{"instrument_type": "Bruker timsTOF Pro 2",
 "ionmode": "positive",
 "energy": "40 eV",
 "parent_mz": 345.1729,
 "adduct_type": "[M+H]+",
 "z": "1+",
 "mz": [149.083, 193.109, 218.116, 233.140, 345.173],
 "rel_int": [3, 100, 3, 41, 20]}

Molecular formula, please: C18H21FN4O2
Substructure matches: benzene ring, morpholine, pyrrolidine, pyrimidine, aryl fluoride
Output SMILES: Fc1cccc(OC2CCN(c3cc(N4CCOCC4)ncn3)C2)c1
Library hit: 4-{6-[3-(3-fluorophenoxy)pyrrolidin-1-yl]pyrimidin-4-yl}morpholine
